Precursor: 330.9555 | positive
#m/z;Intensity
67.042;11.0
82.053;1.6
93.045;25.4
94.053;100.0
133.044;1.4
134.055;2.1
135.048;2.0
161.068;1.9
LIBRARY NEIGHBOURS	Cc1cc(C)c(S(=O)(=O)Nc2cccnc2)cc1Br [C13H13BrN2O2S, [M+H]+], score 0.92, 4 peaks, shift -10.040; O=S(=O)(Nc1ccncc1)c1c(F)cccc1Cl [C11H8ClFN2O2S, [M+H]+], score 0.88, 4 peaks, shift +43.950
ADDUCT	[M+H]+
FORMULA	C11H8BrFN2O2S
FRAGMENTS	94.053 C5H6N2+; 93.045 C5H5N2+
SMILES	O=S(=O)(Nc1cccnc1)c1ccc(F)c(Br)c1
NAME	3-bromo-4-fluoro-N-(pyridin-3-yl)benzene-1-sulfonamide
INSTRUMENT	Bruker timsTOF Pro 2
COLLISION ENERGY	60 eV
CCS	164.5
